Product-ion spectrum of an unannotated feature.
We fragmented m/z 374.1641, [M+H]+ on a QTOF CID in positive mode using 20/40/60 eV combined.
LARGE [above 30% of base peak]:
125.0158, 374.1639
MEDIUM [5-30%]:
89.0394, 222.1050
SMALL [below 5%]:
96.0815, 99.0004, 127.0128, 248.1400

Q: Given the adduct [M+H]+, what is the neutral mass? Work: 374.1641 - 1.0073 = 373.1568 Da.
Accurate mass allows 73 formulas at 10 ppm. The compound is C20H24ClN3O2 (+3.0 ppm, 10 rings plus double bonds).
Candidate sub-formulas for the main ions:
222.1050 C13H17ClN+, loss of C7H8N2O2
125.0158 C7H6Cl+, loss of C13H19N3O2; chlorobenzyl
96.0815 C6H10N+, loss of C14H15ClN2O2
89.0394 C7H5+, loss of C13H20ClN3O2
ID: O=C(NCC1CCN(Cc2ccccc2Cl)CC1)c1cc(C2CC2)no1  FORMULA: C20H24ClN3O2
